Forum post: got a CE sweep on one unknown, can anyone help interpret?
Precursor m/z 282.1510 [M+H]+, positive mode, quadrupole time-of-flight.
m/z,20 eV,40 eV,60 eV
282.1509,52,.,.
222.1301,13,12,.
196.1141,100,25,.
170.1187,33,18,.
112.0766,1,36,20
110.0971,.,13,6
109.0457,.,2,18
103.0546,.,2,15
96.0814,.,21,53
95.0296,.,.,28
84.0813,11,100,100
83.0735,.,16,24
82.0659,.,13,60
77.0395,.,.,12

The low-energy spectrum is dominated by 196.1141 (C11H15FNO+), the high-energy spectrum by 84.0813 (C5H10N+).
For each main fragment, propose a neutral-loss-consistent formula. 222.1301 C13H17FNO+; 196.1141 C11H15FNO+; 170.1187 C9H16NO2+; 112.0766 C6H10NO+; 110.0971 C7H12N+; 109.0457 C7H6F+; 103.0546 C8H7+; 96.0814 C6H10N+. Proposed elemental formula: C15H20FNO3. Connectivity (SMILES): COC(C)C(=O)N1CCCC1COc1ccc(F)cc1.
